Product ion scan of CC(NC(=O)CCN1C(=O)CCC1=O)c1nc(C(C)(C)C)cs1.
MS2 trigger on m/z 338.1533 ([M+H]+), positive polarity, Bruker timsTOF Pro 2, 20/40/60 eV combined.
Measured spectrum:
strong (>30%): 338.1539 [C16H24N3O3S+] 168.0848 [C9H14NS+]
medium (5-30%): 154.0542 153.0609 [C8H11NS+] 152.0534 [C8H10NS+]
weak (<5%): 138.0376 [C7H8NS+] 112.0219 [C5H6NS+]
Ion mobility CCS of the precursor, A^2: 177.8
